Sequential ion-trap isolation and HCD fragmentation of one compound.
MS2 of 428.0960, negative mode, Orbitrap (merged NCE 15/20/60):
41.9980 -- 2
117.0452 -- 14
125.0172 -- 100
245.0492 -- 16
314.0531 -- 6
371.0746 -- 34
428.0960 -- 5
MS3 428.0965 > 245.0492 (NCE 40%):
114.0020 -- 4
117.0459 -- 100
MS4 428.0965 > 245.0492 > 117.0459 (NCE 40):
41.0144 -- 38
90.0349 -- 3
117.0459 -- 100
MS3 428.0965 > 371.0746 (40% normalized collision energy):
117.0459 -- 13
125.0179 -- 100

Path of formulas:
C18H18N7O2S2- -(C7H9N3OS)-> C11H9N4OS-
C18H18N7O2S2- -(C2H3NO)-> C16H15N6OS2-
Q: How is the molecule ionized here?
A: [M-H]-
Q: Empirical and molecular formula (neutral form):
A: C18H19N7O2S2
Q: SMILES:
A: CNC(=O)NC(=O)CSc1nnc(CSc2ccc(C)nn2)n1-c1ccccc1
